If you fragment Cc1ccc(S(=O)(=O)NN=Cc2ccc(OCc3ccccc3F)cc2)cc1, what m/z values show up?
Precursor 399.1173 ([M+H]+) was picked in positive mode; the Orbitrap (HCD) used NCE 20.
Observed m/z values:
109.0447 60
135.0553 2
139.0211 2
157.0318 10
215.0975 3
243.0931 28
244.1009 25
399.1174 100
